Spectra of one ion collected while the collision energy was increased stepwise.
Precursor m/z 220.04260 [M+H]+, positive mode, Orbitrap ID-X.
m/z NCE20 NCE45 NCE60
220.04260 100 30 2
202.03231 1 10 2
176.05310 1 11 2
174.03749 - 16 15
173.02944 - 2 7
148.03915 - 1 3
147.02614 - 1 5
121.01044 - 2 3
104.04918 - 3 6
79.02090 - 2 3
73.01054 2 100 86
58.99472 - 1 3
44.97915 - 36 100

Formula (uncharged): C11H9NO2S. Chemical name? 3-(5-methyl-1,3-thiazol-2-yl)benzoic acid. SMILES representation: Cc1cnc(-c2cccc(C(=O)O)c2)s1.
